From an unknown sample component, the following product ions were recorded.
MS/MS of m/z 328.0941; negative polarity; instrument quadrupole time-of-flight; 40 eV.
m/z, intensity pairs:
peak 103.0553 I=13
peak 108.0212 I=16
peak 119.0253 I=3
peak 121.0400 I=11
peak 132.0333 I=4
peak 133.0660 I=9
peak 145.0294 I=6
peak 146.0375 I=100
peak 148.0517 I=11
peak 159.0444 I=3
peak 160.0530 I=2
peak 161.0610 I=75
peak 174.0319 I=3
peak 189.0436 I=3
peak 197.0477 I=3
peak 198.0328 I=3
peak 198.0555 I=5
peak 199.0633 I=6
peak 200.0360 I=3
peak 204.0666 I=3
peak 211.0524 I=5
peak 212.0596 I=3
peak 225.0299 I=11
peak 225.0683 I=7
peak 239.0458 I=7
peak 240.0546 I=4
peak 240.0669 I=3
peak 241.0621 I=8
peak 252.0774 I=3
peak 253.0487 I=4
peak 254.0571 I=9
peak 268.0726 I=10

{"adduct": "[M-H]-", "formula": "C16H15N3O5", "smiles": "COc1cccc2c1OCC(C(=O)Nc1ccn(CC(=O)O)n1)=C2"}
